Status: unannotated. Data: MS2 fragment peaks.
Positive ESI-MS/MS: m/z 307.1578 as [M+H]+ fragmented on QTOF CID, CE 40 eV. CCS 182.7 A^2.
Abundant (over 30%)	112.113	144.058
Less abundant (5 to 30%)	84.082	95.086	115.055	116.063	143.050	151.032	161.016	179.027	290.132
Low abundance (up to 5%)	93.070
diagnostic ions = 84.082 = tetrahydropyridinium (piperidine type)
formula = C17H23ClN2O
groups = amide, primary amine, benzene ring, piperidine, aryl chloride
smiles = CC(N)C1CCCCN1C(=O)C1CC1c1cccc(Cl)c1
name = 1-{1-[2-(3-chlorophenyl)cyclopropanecarbonyl]piperidin-2-yl}ethan-1-amine
